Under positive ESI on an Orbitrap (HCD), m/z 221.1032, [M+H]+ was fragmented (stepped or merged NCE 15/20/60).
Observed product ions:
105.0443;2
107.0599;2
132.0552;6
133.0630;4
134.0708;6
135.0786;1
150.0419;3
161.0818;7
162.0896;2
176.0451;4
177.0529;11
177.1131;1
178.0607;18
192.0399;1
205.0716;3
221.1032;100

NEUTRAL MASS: 220.0960
PRECURSOR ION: C10H13N4O2+
FRAGMENTS: 178.0607 C8H8N3O2+, 177.0529 C8H7N3O2+, 161.0818 C8H9N4+, 134.0708 C7H8N3+, 132.0552 C7H6N3+
FORMULA: C10H12N4O2
RDBE: 7
GROUPS: carboxylic acid; aniline nitrogen; pyrimidine
SMILES: CN(C)c1ncnc2c1cc(C(=O)O)n2C
